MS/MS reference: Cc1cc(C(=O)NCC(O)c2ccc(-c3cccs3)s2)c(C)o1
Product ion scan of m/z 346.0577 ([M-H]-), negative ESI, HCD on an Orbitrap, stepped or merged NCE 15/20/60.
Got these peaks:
Dominant (over 30%):
180.065
Intermediate (5 to 30%):
56.980 84.008 95.049 108.044 164.982
Minor (up to 5%):
41.998 94.029 122.024 150.055 152.070
